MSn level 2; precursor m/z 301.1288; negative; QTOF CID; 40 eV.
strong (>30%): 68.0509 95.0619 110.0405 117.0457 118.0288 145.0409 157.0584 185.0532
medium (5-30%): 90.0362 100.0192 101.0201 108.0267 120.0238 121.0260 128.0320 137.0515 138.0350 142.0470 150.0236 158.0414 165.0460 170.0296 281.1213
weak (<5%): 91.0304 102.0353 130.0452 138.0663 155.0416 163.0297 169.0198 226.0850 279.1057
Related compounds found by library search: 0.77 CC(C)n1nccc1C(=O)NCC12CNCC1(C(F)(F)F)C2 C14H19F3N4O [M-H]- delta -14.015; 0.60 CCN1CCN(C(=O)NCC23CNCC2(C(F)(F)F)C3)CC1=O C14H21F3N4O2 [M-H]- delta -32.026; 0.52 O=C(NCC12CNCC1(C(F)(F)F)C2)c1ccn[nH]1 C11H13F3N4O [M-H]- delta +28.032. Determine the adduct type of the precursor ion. [M-H]-. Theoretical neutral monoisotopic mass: 302.1354. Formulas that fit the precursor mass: C13H17F3N4O (+2.1 ppm), C11H23FO8 (-5.4 ppm), C14H26Cl2F2 (-6.2 ppm); 34 CHNOPSFCl formulas within 10 ppm. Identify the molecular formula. C13H17F3N4O. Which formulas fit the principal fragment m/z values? 281.1213 C13H15F2N4O-; 185.0532 C8H7F2N2O-; 157.0584 C7H7F2N2-; 145.0409 C8H5N2O-; 118.0288 C7H4NO-; 117.0457 C7H5N2-; 110.0405 C6H5FN-; 95.0619 C5H7N2-. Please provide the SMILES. Cc1cnn(C)c1C(=O)NCC12CNCC1(C(F)(F)F)C2.
